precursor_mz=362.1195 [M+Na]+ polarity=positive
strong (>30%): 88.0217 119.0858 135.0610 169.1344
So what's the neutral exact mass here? 339.1304
Assigned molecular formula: C17H22FNO3S
Which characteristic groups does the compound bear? ester, amide, thioether, benzene ring, aryl fluoride
Proposed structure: CC(=O)OC(C)(C)C(=O)N1CCSC(c2ccccc2F)CC1
MS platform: Orbitrap ID-X
Collision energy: NCE 60
